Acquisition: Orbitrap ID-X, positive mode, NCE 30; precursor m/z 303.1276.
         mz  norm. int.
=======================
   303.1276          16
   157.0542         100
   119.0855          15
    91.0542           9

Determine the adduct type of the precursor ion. [M+H]+. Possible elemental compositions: C7H20ClFN8S (-0.3 ppm), C15H18N4OS (+0.6 ppm), C10H21F2N2O4P (-1.2 ppm); 20 CHNOPSFCl formulas within 5 ppm. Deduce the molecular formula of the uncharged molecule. C15H18N4OS. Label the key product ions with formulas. 157.0542 C5H9N4S+; 119.0855 C9H11+; 91.0542 C7H7+. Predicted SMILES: CCC(C(=O)Nc1nnc2n1CCCS2)c1ccccc1.
